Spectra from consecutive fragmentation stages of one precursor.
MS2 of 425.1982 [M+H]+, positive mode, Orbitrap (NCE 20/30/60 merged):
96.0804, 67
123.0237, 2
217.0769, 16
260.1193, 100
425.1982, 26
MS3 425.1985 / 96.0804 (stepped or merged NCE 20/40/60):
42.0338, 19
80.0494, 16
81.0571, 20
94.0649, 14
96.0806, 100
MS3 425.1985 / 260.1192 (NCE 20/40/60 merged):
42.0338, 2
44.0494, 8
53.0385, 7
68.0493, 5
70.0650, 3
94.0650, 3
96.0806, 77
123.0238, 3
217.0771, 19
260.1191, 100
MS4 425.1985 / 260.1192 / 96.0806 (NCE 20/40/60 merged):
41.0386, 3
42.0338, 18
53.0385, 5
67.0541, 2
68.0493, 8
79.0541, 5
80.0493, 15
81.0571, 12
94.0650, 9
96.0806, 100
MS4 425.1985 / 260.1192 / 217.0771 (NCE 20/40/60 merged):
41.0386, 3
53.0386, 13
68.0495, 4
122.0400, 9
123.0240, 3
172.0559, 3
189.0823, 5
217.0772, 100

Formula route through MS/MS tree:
C23H26FN4O3+, minus C17H16FN3O3 gives C6H10N+
C23H26FN4O3+, minus C9H11NO2 gives C14H15FN3O+, minus C8H5FN2O gives C6H10N+
C23H26FN4O3+, minus C9H11NO2 gives C14H15FN3O+, minus C2H5N gives C12H10FN2O+
Which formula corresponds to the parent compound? C23H25FN4O3
Please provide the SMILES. CCOc1ccccc1NC(=O)CN1CCC(c2nnc(-c3ccc(F)cc3)o2)CC1
